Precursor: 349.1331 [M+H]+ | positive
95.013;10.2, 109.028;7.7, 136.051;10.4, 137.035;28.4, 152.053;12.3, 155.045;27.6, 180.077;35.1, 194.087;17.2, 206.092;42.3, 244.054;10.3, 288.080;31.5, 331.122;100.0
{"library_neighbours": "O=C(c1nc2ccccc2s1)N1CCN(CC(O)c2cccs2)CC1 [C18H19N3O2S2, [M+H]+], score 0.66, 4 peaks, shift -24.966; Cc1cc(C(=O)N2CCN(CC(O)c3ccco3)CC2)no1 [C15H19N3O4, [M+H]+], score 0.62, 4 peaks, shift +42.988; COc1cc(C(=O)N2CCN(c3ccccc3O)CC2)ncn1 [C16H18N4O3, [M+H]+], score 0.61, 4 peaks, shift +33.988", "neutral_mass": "348.1256", "formula": "C16H20N4O3S", "smiles": "Cn1nc(C(=O)N2CCN(CC(O)c3cccs3)CC2)ccc1=O", "instrument": "Orbitrap ID-X, MSn scans merged into one pseudo-MS2", "collision_energy": "NCE 15/20/30/40/60 merged"}
